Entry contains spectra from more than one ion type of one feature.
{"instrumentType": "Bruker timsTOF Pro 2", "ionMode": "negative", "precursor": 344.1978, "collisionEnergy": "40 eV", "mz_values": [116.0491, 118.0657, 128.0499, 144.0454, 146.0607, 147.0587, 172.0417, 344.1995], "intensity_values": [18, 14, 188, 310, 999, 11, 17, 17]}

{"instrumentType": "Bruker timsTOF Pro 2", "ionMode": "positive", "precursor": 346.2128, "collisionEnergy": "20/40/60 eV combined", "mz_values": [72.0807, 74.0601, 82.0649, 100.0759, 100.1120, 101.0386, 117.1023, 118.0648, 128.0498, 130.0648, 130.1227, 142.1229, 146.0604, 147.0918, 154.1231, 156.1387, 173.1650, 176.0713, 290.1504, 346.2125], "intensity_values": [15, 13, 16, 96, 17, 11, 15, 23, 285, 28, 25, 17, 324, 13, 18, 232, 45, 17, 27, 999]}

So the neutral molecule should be 345.2051 from 344.1978 as [M-H]-; 345.2055 from 346.2128 as [M+H]+.
formula	C19H27N3O3
fragments	from the [M+H]+ precursor, 173.1650 C9H21N2O+, 156.1387 C9H18NO+, 146.0604 C9H8NO+, 128.0498 C9H6N+, 100.0759 C5H10NO+
smiles	CC(C)CN1CCOC(CNC(=O)C2CC(=O)Nc3ccccc32)C1
